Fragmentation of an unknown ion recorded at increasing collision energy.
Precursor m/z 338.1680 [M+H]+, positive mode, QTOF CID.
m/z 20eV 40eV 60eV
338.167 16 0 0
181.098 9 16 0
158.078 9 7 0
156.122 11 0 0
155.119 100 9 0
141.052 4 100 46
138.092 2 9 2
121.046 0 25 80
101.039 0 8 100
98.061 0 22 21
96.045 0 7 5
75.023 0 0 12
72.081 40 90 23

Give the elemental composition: C17H21F2N3O2
Molecular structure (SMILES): C(CNC(=O)NCC1CC(=O)N(C2CC2)C1)c1cc(F)ccc1F
